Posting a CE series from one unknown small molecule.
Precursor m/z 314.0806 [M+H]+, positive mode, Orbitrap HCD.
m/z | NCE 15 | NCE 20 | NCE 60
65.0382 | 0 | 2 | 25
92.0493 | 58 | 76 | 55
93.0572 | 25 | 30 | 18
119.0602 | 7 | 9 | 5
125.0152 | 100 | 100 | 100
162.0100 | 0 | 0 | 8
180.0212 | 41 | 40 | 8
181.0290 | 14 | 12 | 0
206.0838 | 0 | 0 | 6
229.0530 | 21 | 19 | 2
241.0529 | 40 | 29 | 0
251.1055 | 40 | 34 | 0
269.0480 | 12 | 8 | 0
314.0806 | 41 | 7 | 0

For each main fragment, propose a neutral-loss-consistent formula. 125.0152 C7H6Cl+. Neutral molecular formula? C15H12ClN5O. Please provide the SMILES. O=C(NCc1ccccc1Cl)c1nnn(-c2ccccc2)n1.
